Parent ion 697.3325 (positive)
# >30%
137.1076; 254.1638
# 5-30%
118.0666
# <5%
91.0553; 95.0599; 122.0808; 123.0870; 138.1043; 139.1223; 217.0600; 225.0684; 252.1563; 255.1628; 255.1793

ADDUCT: [2M+H]+
NEUTRAL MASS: 348.1620
FORMULA: C17H24N4O2S
PRECURSOR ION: C34H49N8O4S2+
SMILES: CNS(=O)(=O)c1ccc2c(c1)CCN2Cc1c[nH]nc1C(C)(C)C
INSTRUMENT: Bruker timsTOF Pro 2
COLLISION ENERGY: 60 eV
CCS: 260.8
